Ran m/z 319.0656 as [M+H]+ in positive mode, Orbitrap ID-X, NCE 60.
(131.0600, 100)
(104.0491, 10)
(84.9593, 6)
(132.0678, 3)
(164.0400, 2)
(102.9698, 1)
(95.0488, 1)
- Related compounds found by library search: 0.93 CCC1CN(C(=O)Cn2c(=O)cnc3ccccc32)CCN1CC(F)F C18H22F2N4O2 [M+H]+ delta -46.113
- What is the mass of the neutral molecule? 318.0594
- Formulas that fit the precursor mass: C12H5F3N8 (-1.9 ppm), C15H15N2O2PS (-2.7 ppm), C16H15ClN2OS (-3.3 ppm); 37 CHNOPSFCl formulas within 5 ppm
- Chemical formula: C16H15ClN2OS
- From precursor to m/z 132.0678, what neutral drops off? C8H8ClOS
- What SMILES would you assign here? Clc1ccc(OCCSCc2nc3ccccc3[nH]2)cc1
